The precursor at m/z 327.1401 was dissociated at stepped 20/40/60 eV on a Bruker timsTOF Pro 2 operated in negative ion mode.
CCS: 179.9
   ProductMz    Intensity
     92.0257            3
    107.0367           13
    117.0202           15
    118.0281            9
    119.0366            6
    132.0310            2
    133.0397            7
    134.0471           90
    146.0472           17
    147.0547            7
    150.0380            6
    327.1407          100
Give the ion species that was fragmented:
[M-H]-
Formulas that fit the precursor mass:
C16H20N6S (+1.1 ppm), C13H21FN6OS (-2.4 ppm), C15H21F5O2 (+3.7 ppm), C12H26ClFN4OS (-8.0 ppm), C12H22F2N2O6 (+8.5 ppm); 47 CHNOPSFCl formulas within 10 ppm
Determine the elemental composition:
C16H20N6S
Label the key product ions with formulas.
147.0547 C6H5N5-; 146.0472 C6H4N5-; 134.0471 C5H4N5-; 133.0397 C5H3N5-; 119.0366 C5H3N4-; 118.0281 C5H2N4-; 117.0202 C5HN4-
Determine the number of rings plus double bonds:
10
Q: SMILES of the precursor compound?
CSc1ccc(C(CNc2ncnc3nc[nH]c23)N(C)C)cc1
